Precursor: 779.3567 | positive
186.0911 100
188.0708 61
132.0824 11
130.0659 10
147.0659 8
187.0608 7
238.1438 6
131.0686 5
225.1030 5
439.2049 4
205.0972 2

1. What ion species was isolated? [2M+H]+
2. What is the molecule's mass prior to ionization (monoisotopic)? 389.1739
3. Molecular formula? C23H23N3O3
4. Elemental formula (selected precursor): C46H47N6O6+
5. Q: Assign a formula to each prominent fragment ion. 225.1030 C14H13N2O+, 188.0708 C11H10NO2+, 186.0911 C12H12NO+, 132.0824 C9H10N+, 130.0659 C9H8N+
6. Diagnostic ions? 130.0659 = indolylmethyl (quinolinium)
7. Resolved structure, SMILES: O=C(CCCc1c[nH]c2ccccc12)NC(Cc1c[nH]c2ccccc12)C(=O)O
8. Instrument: Bruker timsTOF Pro 2
9. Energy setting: 60 eV
10. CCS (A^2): 271.6
